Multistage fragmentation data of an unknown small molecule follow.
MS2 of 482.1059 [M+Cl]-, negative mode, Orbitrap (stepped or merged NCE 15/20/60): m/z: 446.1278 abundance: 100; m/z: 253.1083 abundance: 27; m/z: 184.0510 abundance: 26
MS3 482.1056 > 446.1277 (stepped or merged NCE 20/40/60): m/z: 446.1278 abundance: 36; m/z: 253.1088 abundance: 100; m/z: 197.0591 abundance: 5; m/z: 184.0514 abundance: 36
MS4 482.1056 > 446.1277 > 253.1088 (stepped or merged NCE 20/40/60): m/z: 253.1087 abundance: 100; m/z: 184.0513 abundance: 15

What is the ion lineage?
C23H21ClN5O3S- -(ClH)-> C23H20N5O3S- -(C9H7NO2S)-> C14H13N4O-
Which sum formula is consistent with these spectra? C23H21N5O3S. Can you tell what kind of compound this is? Organoheterocyclic compounds > Diazinanes > Piperazines. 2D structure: S=C(NCc1ccc2c(c1)OCO2)N1CCN(c2ncnc3c2oc2ccccc23)CC1. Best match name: Amuvatinib.
